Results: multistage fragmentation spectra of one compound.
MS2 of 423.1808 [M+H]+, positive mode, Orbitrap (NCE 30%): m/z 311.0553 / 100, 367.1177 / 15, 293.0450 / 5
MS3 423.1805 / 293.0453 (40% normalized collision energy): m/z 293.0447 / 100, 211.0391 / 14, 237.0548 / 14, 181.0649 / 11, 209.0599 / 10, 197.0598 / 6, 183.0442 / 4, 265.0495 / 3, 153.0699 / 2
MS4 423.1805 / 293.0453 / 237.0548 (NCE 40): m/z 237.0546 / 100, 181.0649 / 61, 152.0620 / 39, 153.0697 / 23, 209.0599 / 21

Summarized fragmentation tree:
C25H27O6+, minus C8H18O gives C17H9O5+, minus C2O2 gives C15H9O3+
1. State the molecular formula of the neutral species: C25H26O6
2. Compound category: Isoflavans
3. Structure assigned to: 8-prenylluteone
4. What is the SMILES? Oc1c(CC=C(C)C)c(O)c(CC=C(C)C)c2occ(-c3ccc(O)cc3O)c(=O)c12
5. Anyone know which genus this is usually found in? Erythrina
